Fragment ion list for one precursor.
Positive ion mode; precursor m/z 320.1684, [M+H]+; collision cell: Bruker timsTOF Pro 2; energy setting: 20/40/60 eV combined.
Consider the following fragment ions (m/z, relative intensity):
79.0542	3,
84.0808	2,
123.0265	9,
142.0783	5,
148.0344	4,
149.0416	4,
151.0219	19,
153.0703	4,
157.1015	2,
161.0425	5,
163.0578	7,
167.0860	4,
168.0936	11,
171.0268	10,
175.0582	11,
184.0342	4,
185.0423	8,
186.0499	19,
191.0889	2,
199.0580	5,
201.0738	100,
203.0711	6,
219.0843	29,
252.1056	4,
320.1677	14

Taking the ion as [M+H]+, the neutral mass is 320.1684 - 1.0073 = 319.1611 Da.
Candidates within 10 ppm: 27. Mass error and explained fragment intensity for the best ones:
C18H25NO2S +1.6 ppm, 98%
C10H21N7O5 +2.2 ppm, 75%
C11H22FN7OS +6.5 ppm, 91%
Looks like C18H25NO2S is the answer: fragments fit, +1.6 ppm, RDBE 7.
So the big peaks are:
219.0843 C13H15OS+, loss of C5H11NO
201.0738 C13H13S+, loss of C5H13NO2
186.0499 C12H10S+, loss of C6H16NO2
185.0423 C12H9S+, loss of C6H17NO2
175.0582 C11H11S+, loss of C7H15NO2
171.0268 C11H7S+, loss of C7H19NO2
163.0578 C10H11S+, loss of C8H15NO2
151.0219 C8H7OS+, loss of C10H19NO
123.0265 C7H7S+, loss of C11H19NO2
Conclusion: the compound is Cc1ccc(SC2CCCC2)c(C(=O)N2CCC(O)CC2)c1, formula C18H25NO2S.
